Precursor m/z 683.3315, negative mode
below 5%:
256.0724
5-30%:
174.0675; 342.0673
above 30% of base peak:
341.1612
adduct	[2M-H]-
formula	C18H22N4O3
smiles	CC(C)CN1CC(C(=O)NCc2nc3ccccc3c(=O)[nH]2)CC1=O
instrument	Bruker timsTOF Pro 2
collision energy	stepped 20/40/60 eV
ccs	253.4
